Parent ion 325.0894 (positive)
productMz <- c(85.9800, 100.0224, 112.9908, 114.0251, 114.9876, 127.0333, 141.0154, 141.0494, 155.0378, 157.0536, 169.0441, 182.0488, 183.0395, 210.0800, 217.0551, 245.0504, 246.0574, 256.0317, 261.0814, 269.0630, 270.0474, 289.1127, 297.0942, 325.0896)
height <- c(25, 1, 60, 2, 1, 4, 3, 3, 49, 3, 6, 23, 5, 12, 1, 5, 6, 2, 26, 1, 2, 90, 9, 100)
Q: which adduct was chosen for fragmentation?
[M+H]+
Monoisotopic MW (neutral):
324.0812
Determine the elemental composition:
C14H17ClN4OS
Annotate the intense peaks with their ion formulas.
297.0942 C13H18ClN4S+; 289.1127 C14H17N4OS+; 261.0814 C12H13N4OS+; 246.0574 C11H10N4OS+; 210.0800 C10H13ClN3+; 182.0488 C8H9ClN3+; 155.0378 C7H8ClN2+; 112.9908 C4H2ClN2+
Molecular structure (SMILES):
CCN(C(=O)c1nc(C(C)C)ncc1Cl)c1nc(C)cs1
Instrument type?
Bruker timsTOF Pro 2
Energy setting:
20/40/60 eV combined
Collision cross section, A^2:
173.5
